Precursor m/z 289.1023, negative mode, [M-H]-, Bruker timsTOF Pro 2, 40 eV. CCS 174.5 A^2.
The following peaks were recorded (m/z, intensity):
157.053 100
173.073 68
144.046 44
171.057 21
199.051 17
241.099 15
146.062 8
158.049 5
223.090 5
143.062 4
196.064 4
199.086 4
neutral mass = 290.1089
formula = C15H18N2O2S
precursor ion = C15H17N2O2S-
groups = amide; thioether; benzene ring; pyridine
smiles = O=c1cc(CNC(=O)CC(C)SC)c2ccccc2[nH]1
